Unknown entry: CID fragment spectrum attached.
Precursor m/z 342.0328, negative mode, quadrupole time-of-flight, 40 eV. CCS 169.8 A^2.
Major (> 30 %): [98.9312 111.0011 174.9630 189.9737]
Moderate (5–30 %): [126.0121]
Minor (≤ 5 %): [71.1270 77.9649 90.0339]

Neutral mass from [M-H]-: 342.0328 + 1.0073 = 343.0401 Da.
116 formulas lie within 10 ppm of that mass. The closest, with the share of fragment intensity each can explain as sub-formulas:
C10H15ClFN3O5S -1.2 ppm, 99%
C13H14ClN3O4S +2.1 ppm, 99%
C11H13N5O4S2 -2.4 ppm, 82%
C11H19ClNO5PS -2.7 ppm, 99%
C12H19Cl2NO4S -3.2 ppm, 99%
C13H14ClN3O4S and C12H19Cl2NO4S explain the fragments about equally well. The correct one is C13H14ClN3O4S (+2.1 ppm, RDBE 8).
Which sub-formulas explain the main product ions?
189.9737 C6H5ClNO2S-, loss of C7H8N2O2
174.9630 C6H4ClO2S-, loss of C7H9N3O2
111.0011 C6H4Cl-, loss of C7H9N3O4S
90.0339 C6H4N-, loss of C7H9ClN2O4S
Fragments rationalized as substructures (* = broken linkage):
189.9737 *NS(=O)(=O)c1ccccc1Cl
174.9630 *S(=O)(=O)c1ccccc1Cl
111.0011 *c1ccccc1Cl
What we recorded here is 2-(2-chlorobenzenesulfonamido)-2-(1,5-dimethyl-1H-pyrazol-4-yl)acetic acid, with formula C13H14ClN3O4S and SMILES Cc1c(C(NS(=O)(=O)c2ccccc2Cl)C(=O)O)cnn1C.
